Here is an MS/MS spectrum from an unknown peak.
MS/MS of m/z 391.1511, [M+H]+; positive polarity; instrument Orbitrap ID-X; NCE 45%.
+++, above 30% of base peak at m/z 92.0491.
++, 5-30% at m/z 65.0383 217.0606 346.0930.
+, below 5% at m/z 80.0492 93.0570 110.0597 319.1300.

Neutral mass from [M+H]+: 391.1511 - 1.0073 = 390.1438 Da.
formula_candidates=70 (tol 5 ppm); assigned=C20H18N6O3; error=-0.6 ppm; rdbe=15
Identify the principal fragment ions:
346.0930 C18H12N5O3+, loss of C2H7N
319.1300 C17H15N6O+, loss of C3H4O2
217.0606 C11H9N2O3+, loss of C9H10N4
93.0570 C6H7N+, loss of C14H12N5O3
92.0491 C6H6N+, loss of C14H13N5O3
80.0492 C5H6N+, loss of C15H13N5O3
What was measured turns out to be CCn1c(=O)[nH]c2cc(C(=O)Nc3cnn(Cc4cccnc4)c3)ccc2c1=O, i.e. C20H18N6O3.
